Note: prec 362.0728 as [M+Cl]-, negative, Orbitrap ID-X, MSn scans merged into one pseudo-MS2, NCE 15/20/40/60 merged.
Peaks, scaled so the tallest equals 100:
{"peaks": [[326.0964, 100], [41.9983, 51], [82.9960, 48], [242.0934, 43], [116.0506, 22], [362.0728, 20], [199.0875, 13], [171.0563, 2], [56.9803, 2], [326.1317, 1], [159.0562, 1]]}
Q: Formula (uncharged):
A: C17H17N3O2S
Q: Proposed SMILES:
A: O=C(NCCCNC(=O)c1cccs1)c1cc2ccccc2[nH]1
